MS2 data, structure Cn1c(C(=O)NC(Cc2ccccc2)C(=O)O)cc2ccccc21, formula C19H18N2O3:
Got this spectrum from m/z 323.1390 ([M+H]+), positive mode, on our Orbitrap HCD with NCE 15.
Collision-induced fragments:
Large [>30%]: 158.060 [C10H8NO+] | Medium [5-30%]: 120.080 [C8H10N+], 132.080 [C9H10N+] | Small [<5%]: 234.127, 323.139 [C19H19N2O3+]
